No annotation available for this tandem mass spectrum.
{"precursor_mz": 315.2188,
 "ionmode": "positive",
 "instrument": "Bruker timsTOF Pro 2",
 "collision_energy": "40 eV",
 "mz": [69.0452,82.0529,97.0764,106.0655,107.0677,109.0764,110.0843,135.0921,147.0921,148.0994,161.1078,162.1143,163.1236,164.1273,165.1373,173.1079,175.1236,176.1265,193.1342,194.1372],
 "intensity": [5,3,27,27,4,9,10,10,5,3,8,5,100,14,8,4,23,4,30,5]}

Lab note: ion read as [M+H]+, so M = 315.2188 - 1.0073 = 314.2115 Da.
Mass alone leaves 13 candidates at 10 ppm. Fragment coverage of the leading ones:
C15H27FN4O2 -0.9 ppm, 77%
C16H31N2O2P -2.5 ppm, 73%
C18H26N4O +2.7 ppm, 86%
C11H23FN10 +7.7 ppm, 75%
C15H30N4OS -8.0 ppm, 73%
best_formula=C18H26N4O ppm_error=+2.7 rdbe=8
Fragment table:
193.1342 C11H17N2O+, loss of C7H10N2
175.1236 C11H15N2+, loss of C7H12N2O
163.1236 C10H15N2+, loss of C8H12N2O
106.0655 C7H8N+, loss of C11H19N3O
97.0764 C5H9N2+, loss of C13H18N2O
Structural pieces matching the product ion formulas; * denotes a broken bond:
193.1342 *C(c1nccn1CC)C1CCOCC1
106.0655 *Cc1cnccc1C
97.0764 *c1nccn1CC
Final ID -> CCn1ccnc1C(NCc1cnccc1C)C1CCOCC1 | C18H26N4O
